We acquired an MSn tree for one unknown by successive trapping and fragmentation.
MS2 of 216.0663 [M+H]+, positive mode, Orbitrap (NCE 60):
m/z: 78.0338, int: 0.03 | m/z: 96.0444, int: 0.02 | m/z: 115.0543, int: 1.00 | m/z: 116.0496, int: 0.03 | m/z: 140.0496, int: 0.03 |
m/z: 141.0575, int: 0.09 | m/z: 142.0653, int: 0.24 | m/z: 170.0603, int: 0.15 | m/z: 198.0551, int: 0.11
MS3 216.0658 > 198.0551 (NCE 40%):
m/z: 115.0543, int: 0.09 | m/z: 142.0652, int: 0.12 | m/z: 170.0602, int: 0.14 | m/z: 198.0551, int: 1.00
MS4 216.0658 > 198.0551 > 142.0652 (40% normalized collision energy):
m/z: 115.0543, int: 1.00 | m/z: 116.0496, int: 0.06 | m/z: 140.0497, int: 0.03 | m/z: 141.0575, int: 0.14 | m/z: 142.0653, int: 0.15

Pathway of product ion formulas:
C12H10NO3+ -(H2O)-> C12H8NO2+ -(C2O2)-> C10H8N+
Predicted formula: C12H9NO3
Give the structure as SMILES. O=C(O)c1ncccc1Oc1ccccc1
